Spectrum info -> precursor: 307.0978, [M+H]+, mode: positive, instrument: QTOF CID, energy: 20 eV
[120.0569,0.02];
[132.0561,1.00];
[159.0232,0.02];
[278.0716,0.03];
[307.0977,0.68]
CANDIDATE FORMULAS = C9H15FN6O3S (-1.7 ppm), C12H14N6O2S (+2.1 ppm), C10H19N4O3PS (-3.3 ppm), C10H17F3O7 (-6.9 ppm), C10H20ClFO7 (+7.7 ppm); 61 CHNOPSFCl formulas within 10 ppm
FORMULA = C12H14N6O2S
RDBE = 9
SMILES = c1nn(CC)cc1S(=O)(=O)NCc1nnc2ccccn12
